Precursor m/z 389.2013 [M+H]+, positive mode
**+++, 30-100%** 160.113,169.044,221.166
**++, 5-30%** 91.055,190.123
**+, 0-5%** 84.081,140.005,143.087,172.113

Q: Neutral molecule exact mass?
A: 388.1933
Q: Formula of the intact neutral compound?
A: C20H28N4O2S
Q: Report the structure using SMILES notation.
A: CCCc1cnc(NC(=O)N(C)CC2(O)CCN(Cc3ccccc3)C2)s1
Q: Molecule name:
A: 1-[(1-benzyl-3-hydroxypyrrolidin-3-yl)methyl]-1-methyl-3-(5-propyl-1,3-thiazol-2-yl)urea
Q: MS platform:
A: Bruker timsTOF Pro 2
Q: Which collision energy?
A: 40 eV
Q: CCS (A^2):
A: 193.3
